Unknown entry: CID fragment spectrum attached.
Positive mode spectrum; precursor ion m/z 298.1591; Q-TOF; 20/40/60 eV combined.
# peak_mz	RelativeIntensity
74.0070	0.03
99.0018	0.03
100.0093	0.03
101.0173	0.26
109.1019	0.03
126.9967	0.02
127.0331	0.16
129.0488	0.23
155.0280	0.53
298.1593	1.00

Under [M+H]+, neutral M equals 298.1591 - 1.0073 = 297.1518 Da.
Only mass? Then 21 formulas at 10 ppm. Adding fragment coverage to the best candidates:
C11H24FN3O3S -1.4 ppm, 42%
C14H23N3O2S +2.4 ppm, 98%
C13H25ClFNO3 +3.8 ppm, 42%
C9H24ClN7S +5.3 ppm, 42%
C9H21F2N7S -9.8 ppm, 56%
The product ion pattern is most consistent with C14H23N3O2S (mass error +2.4 ppm, RDBE 5).
Subformula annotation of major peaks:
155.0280 C6H7N2OS+, loss of C8H17NO
129.0488 C5H9N2S+, loss of C9H15NO2
127.0331 C5H7N2S+, loss of C9H17NO2
101.0173 C3H5N2S+, loss of C11H19NO2
99.0018 C3H3N2S+, loss of C11H21NO2
Note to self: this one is CCNc1ncc(C(=O)NCC2CCCC(C)(C)O2)s1, C14H23N3O2S.
